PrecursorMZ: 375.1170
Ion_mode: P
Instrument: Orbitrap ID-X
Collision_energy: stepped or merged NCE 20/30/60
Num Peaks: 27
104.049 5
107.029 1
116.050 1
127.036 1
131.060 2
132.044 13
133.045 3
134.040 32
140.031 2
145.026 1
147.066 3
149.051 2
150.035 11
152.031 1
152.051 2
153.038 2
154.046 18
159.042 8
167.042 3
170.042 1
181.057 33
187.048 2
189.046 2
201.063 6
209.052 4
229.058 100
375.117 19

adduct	[M+H]+
neutral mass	374.1103
fragments	229.058 C10H8F3N2O+; 181.057 C9H7F2N2+; 134.040 C8H5FN+
formula	C17H13F3N6O
rdbe	13
class	Organoheterocyclic compounds > Azoles > Tetrazoles
groups	amide; benzene ring; trifluoromethyl
smiles	O=C(Cn1nnc(-c2ccccc2)n1)NN=Cc1ccccc1C(F)(F)F
